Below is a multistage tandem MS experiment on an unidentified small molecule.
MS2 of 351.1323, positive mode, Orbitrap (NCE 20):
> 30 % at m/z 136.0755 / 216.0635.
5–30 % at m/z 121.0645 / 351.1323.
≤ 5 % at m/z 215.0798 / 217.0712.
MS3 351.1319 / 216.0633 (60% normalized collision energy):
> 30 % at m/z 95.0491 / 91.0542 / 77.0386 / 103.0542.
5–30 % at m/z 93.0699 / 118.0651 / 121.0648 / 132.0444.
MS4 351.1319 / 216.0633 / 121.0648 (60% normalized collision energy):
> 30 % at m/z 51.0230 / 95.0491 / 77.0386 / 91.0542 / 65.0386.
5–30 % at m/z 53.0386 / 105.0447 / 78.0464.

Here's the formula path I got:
C18H18F3N2O2+, minus C8H9NO gives C10H9F3NO+
ADDUCT	[M+H]+
FORMULA	C18H17F3N2O2
CLASS	Benzene and substituted derivatives / Anilides
SMILES	COc1cccc(C=NN(C(=O)C(F)(F)F)c2ccc(C)cc2C)c1
